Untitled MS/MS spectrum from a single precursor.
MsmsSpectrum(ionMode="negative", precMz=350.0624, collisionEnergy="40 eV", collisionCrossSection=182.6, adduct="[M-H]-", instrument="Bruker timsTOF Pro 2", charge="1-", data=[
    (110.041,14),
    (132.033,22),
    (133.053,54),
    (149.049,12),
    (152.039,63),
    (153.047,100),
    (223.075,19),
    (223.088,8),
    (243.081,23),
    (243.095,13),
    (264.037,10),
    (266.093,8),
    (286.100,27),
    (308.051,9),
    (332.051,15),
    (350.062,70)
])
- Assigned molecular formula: C15H14FN3O4S
- Putative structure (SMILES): CC(=O)Nc1ccc(S(=O)(=O)Nc2ccc(C(N)=O)cc2F)cc1
- Name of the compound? 4-(4-acetamidobenzenesulfonamido)-3-fluorobenzamide
